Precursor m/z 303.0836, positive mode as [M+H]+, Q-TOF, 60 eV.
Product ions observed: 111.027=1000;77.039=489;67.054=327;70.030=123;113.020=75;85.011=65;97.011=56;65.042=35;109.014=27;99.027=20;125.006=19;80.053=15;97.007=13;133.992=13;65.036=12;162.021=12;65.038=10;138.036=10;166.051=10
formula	C12H18N2O3S2
smiles	CN(CCc1cccs1)C(=O)N1CCS(=O)(=O)CC1
name	N-methyl-1,1-dioxo-N-[2-(thiophen-2-yl)ethyl]-1lambda6-thiomorpholine-4-carboxamide
